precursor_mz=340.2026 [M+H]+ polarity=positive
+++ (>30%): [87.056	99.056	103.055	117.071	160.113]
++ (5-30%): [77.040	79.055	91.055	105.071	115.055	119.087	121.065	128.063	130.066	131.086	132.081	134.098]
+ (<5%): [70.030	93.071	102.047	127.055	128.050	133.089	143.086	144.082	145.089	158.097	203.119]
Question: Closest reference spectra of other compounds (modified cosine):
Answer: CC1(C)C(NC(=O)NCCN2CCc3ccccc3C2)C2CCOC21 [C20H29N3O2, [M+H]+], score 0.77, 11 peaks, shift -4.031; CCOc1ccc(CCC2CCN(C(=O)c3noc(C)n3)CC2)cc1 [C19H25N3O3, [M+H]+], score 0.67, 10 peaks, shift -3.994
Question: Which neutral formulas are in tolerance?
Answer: C20H25N3O2 (+1.9 ppm), C12H29N5O4S (+3.8 ppm), C15H26ClN7 (+4.4 ppm), C18H24F3N3 (+9.1 ppm); 29 CHNOPSFCl formulas within 10 ppm
Question: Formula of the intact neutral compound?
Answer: C20H25N3O2
Question: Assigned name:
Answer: 1-(2-hydroxy-1-phenylethyl)-3-[2-(1,2,3,4-tetrahydroisoquinolin-2-yl)ethyl]urea
Question: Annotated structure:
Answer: O=C(NCCN1CCc2ccccc2C1)NC(CO)c1ccccc1
Question: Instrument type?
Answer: Bruker timsTOF Pro 2
Question: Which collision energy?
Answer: 60 eV
Question: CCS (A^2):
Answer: 186.2
